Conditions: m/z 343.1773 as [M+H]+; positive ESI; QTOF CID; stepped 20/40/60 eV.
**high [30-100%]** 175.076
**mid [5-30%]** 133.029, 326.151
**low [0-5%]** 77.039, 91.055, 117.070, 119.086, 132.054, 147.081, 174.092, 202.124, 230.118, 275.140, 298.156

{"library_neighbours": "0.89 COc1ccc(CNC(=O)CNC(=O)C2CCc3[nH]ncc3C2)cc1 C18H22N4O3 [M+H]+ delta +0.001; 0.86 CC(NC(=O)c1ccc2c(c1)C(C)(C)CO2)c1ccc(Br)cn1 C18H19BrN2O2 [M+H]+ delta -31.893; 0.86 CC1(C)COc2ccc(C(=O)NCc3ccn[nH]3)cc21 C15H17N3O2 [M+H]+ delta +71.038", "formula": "C18H22N4O3", "fragments": "326.151 C18H20N3O3+; 298.156 C17H20N3O2+; 175.076 C11H11O2+; 133.029 C8H5O2+; 91.055 C7H7+", "neutral_losses": "H3N (ammonia) to 326.151; CH3NO (formamide (or NH3 + CO)) to 298.156", "groups": "amide, benzene ring, pyrazole", "smiles": "CC1(C)Cc2cc(C(=O)NC(C)(Cn3cccn3)C(N)=O)ccc2O1"}
